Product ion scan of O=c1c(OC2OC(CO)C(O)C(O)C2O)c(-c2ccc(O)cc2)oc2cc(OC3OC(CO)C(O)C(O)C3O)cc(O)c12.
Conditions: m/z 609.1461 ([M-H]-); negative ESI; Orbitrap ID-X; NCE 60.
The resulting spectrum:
+++, over 30%:
283.0238 [C15H7O6-], 285.0397 [C15H9O6-]
++, 5 to 30%:
255.0290 [C14H7O5-], 284.0318 [C15H8O6-]
+, up to 5%:
227.0342
